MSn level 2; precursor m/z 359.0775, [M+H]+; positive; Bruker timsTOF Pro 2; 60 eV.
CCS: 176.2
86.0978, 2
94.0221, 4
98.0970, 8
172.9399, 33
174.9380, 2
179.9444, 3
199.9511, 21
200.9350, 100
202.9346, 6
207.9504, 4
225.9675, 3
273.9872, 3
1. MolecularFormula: C15H20BrFN2O2
2. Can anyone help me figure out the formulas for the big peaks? 200.9350 C7H3BrFO+, 199.9511 C7H4BrFN+, 179.9444 C7H3BrN+, 172.9399 C6H3BrF+, 98.0970 C6H12N+, 94.0221 C6H3F+
3. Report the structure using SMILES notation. O=C(NC(CO)CN1CCCCC1)c1cc(Br)ccc1F
